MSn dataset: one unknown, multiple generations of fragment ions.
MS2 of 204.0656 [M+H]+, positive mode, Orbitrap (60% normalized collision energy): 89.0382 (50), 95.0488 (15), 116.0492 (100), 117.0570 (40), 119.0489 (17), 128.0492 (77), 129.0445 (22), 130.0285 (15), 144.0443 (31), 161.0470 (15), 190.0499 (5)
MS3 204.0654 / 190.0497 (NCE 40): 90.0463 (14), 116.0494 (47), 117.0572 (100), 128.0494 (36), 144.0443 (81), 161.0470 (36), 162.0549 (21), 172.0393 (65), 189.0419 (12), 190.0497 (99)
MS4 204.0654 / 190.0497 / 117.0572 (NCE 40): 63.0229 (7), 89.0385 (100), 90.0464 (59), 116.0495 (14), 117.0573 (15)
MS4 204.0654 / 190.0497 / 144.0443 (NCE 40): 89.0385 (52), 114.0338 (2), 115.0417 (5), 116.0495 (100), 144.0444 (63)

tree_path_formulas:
C11H10NO3+, minus CH2 gives C10H8NO3+, minus C2HO3 gives C8H7N+
C11H10NO3+, minus CH2 gives C10H8NO3+, minus CH2O2 gives C9H6NO+
1. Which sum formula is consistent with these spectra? C11H9NO3
2. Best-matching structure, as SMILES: COc1cc(C(=O)O)c2ccccc2n1
